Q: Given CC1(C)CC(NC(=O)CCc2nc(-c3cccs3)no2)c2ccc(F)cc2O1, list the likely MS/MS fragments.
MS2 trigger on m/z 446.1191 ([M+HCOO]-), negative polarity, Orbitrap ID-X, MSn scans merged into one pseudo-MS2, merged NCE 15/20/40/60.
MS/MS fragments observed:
(400.113 1000) = C20H19FN3O3S- | (344.051 369) = C16H11FN3O3S- | (301.045 28) | (249.104 27) | (222.034 58) = C9H8N3O2S- | (192.046 53) = C10H7FNO2- | (177.072 49) = C11H10FO- | (149.040 41) | (138.035 542) | (136.020 89) | (111.025 66) = C6H4FO- | (44.998 343) | (41.998 131) = CNO-
